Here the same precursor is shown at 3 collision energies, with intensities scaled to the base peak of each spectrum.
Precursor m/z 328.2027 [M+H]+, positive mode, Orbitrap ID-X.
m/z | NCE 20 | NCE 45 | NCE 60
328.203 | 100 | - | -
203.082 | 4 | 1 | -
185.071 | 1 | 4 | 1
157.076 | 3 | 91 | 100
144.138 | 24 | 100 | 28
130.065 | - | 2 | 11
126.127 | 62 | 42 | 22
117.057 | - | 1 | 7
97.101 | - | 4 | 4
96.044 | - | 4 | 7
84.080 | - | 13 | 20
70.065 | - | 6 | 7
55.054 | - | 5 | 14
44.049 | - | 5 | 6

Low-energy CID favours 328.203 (C19H26N3O2+), whereas high-energy CID favours 157.076 (C10H9N2+).
Question: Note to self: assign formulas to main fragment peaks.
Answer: 157.076 C10H9N2+; 144.138 C8H18NO+; 126.127 C8H16N+; 84.080 C5H10N+; 55.054 C4H7+
Question: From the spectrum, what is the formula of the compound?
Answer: C19H25N3O2
Question: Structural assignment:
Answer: CCC1(CO)CCN(C(=O)Cc2ccn(-c3ccccc3)n2)CC1
